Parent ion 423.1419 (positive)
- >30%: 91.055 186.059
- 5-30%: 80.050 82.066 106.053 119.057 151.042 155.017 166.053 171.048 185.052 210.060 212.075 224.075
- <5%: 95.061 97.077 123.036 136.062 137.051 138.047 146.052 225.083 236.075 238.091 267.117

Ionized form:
[M+H]+
Provide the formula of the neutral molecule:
C18H20F2N6O2S
Report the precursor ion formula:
C18H21F2N6O2S+
Which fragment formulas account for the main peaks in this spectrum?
212.075 C8H8F2N5+; 210.060 C8H6F2N5+; 186.059 C6H6F2N5+; 171.048 C6H5F2N4+; 166.053 C6H5FN5+
Output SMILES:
Cc1ccc(S(=O)(=O)N2CCC(Nc3ccc4nnc(C(F)F)n4n3)CC2)cc1
Which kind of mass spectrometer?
Bruker timsTOF Pro 2
Energy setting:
60 eV
Collision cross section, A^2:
199.3
